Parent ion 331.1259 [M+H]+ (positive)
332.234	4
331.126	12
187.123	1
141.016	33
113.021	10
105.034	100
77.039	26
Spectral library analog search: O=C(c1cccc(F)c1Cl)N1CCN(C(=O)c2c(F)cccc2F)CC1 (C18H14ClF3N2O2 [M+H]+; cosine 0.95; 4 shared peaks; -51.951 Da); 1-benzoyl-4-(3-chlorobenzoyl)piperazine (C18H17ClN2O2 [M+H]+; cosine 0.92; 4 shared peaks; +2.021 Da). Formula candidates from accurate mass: C14H28Cl2O2S (-0.3 ppm), C18H16F2N2O2 (+1.9 ppm), C10H15FN8O4 (-4.3 ppm), C21H15FN2O (+5.4 ppm), C20H23ClS (-6.9 ppm); 66 CHNOPSFCl formulas within 10 ppm. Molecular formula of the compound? C18H16F2N2O2. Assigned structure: O=C(c1ccccc1)N1CCN(C(=O)c2ccc(F)cc2F)CC1. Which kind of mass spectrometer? Bruker timsTOF Pro 2. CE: stepped 20/40/60 eV. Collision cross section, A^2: 176.5.
